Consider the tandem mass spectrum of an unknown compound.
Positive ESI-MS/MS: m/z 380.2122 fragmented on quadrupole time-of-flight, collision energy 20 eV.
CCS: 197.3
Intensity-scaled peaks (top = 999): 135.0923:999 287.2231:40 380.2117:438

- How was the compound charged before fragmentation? [M+H]+
- Give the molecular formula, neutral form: C18H29N5O2S
- Annotated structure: n1c(C)c(S(=O)(=O)N(C)Cc2cn3c(n2)CCCC3)c(C)n1CC(C)C
